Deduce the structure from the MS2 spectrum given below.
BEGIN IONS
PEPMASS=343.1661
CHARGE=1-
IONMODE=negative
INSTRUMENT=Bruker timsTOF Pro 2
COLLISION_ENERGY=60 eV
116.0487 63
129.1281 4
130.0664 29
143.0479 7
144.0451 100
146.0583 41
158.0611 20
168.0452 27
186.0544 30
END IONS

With [M-H]- as the ion type, we get M = 343.1661 + 1.0073 = 344.1734.
Mass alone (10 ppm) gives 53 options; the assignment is C19H24N2O4, error -0.7 ppm, RDBE 9.
Observed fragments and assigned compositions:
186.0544 C11H8NO2-, loss of C8H15NO2
168.0452 C11H6NO-, loss of C8H17NO3
144.0451 C9H6NO-, loss of C10H17NO3
130.0664 C9H8N-, loss of C10H15NO4
116.0487 C8H6N-, loss of C11H17NO4
Formula C19H24N2O4 - structure c12ccccc1N(CC(=O)N1CCC(CCC(=O)O)CC1)C(=O)CC2.
Exact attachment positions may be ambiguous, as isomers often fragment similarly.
